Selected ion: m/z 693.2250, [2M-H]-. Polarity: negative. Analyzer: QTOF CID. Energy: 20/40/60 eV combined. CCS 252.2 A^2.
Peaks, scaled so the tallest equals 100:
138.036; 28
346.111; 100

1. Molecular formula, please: C18H18FNO5
2. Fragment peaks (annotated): 138.036 C7H5FNO-
3. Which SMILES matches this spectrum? COc1ccc(C(CC(=O)O)NC(=O)c2cccc(F)c2)cc1OC
